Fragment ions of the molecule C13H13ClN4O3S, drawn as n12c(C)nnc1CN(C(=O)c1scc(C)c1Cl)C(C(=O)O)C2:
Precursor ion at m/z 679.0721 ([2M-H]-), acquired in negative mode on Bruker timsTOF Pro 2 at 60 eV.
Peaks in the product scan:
[x: 130.9728; i: 100; assignment: C5H4ClS- | x: 163.0629; i: 10; assignment: C7H7N4O- | x: 199.9944; i: 66; assignment: C8H7ClNOS-]
